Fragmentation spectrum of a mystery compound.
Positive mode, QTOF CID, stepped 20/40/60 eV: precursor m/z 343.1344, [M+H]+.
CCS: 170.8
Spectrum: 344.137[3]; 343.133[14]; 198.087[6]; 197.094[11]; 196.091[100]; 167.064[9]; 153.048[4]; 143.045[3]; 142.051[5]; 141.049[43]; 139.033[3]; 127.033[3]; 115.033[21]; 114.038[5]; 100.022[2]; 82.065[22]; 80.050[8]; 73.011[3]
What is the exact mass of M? 342.1263. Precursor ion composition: C16H19N6OS+. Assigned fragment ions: 196.091 C9H14N3S+, 167.064 C8H11N2S+, 141.049 C6H9N2S+, 115.033 C4H7N2S+, 82.065 C5H8N+. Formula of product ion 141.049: C6H9N2S+. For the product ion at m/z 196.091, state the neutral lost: C7H5N3O. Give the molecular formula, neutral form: C16H18N6OS. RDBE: 11. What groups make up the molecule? tertiary amine; aniline nitrogen; pyridine; piperazine; thiazole. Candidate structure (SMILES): Cc1csc(N2CCN(Cc3nc(-c4ccccn4)no3)CC2)n1.
